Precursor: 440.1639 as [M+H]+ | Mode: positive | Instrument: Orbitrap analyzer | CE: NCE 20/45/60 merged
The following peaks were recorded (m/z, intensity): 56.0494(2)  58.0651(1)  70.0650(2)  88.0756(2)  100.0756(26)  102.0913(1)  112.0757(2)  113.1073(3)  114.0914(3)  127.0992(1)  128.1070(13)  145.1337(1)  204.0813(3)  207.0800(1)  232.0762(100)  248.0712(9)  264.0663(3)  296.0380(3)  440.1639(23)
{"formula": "C23H25N3O4S", "smiles": "c1cccc2c(=O)[nH]c3c(c12)Cc1cc(S(=O)(=O)NCCCN2CCOCC2)ccc1-3"}
